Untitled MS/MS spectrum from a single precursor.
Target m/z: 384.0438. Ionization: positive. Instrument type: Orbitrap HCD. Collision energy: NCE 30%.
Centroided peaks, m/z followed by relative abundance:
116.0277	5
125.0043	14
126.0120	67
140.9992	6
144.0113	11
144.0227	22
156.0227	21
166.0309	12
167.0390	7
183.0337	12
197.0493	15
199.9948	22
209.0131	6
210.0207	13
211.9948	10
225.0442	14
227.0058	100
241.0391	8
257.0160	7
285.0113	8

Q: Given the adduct [M+H]+, what is the neutral mass? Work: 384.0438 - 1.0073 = 383.0365 Da.
89 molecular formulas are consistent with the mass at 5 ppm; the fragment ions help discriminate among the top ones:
C12H11FN7O3PS -0.1 ppm, 100%
C13H11ClFN7O2S -0.6 ppm, 100%
C11H7F2N9O3S +1.2 ppm, 100%
C13H13N5O5S2 +1.9 ppm, 100%
Parsimony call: C13H13N5O5S2 (+1.9 ppm, RDBE 10) beats C11H7F2N9O3S, which covers the fragments equally but needs more heteroatom kinds.
The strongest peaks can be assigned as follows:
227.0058 C7H7N4OS2+, loss of C6H7NO4
197.0493 C7H9N4OS+, loss of C6H5NO4S
156.0227 C5H6N3OS+, loss of C8H8N2O4S
144.0227 C4H6N3OS+, loss of C9H8N2O4S
126.0120 C4H4N3S+, loss of C9H10N2O5S
What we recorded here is ceftizoxime, with formula C13H13N5O5S2 and SMILES CON=C(C(=O)NC1C(=O)N2C(C(=O)O)=CCSC12)c1csc(N)n1.
Chemical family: Organoheterocyclic compounds > Lactams > Beta lactams
